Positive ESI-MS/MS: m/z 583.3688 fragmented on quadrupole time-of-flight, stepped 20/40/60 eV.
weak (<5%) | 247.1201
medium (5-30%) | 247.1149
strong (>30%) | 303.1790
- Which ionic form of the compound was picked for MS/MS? [2M+Na]+
- How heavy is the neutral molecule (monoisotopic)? 280.1899
- Formula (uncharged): C14H24N4O2
- Fragmentation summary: 303.1790 C14H24N4NaO2+
